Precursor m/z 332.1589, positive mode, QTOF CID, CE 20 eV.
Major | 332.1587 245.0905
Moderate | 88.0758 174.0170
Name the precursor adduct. [M+H]+. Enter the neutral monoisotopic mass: 331.1508. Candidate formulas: C16H24F2NO2P (+1.1 ppm), C15H20F3N3O2 (+2.6 ppm), C14H25ClF3NO2 (-2.9 ppm), C8H17F4N9O (+7.3 ppm); 45 CHNOPSFCl formulas within 10 ppm. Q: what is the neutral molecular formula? C15H20F3N3O2. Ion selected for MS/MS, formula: C15H21F3N3O2+. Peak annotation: 245.0905 C11H12F3N2O+; 174.0170 C7H3F3NO+; 88.0758 C4H10NO+. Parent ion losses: C4H9NO (morpholine) to 245.0905. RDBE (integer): 6. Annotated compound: N-[2-methyl-2-(morpholin-4-yl)propyl]-6-(trifluoromethyl)pyridine-3-carboxamide. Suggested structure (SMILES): N1(C(C)(C)CNC(=O)c2ccc(C(F)(F)F)nc2)CCOCC1.
